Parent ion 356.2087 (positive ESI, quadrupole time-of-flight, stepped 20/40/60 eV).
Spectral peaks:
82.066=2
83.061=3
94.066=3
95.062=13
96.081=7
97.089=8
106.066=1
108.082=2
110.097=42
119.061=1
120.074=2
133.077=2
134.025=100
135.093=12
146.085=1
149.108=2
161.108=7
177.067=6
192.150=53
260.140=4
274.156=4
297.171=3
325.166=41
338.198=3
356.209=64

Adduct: [M+H]+
Neutral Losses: CH5N (methylamine) to 325.166
Formula: C19H25N5O2
Smiles: Cc1oc(C#N)cc1C(=O)N(C)CC1CCCN(C)C1c1ccnn1C
